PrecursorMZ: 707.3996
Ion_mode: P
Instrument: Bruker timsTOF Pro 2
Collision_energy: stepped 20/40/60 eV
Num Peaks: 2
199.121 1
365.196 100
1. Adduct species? [2M+Na]+
2. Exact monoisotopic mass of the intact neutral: 342.2056
3. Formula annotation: C19H26N4O2
4. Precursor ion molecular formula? C38H52N8NaO4+
5. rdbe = 9
6. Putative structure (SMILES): Cc1nn(Cc2ccccc2)c(C)c1CNC(=O)NCC1(O)CCC1
